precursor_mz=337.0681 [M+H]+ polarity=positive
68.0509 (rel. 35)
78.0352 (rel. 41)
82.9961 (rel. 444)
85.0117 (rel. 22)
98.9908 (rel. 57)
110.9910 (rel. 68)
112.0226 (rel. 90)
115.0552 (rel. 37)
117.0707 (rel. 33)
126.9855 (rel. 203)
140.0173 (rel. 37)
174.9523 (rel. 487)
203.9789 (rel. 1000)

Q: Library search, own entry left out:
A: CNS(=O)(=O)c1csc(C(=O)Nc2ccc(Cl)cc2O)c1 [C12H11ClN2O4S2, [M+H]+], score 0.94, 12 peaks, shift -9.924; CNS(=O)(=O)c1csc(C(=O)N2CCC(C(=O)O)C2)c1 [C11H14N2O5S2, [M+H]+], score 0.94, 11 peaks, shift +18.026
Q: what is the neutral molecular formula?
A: C15H16N2O3S2
Q: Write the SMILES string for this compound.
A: CNS(=O)(=O)c1csc(C(=O)NC2(c3ccccc3)CC2)c1
Q: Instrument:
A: Bruker timsTOF Pro 2
Q: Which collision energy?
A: 40 eV
Q: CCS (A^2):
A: 181.8
